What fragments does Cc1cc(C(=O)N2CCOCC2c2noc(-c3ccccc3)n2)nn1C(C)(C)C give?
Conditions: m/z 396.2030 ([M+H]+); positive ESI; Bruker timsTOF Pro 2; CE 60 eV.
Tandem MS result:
Peak | m/z | Abund
1 | 77.0389 | 0.03
2 | 86.0603 | 0.06
3 | 105.0338 | 0.03
4 | 109.0401 | 1.00
Ion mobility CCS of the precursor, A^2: 200.9
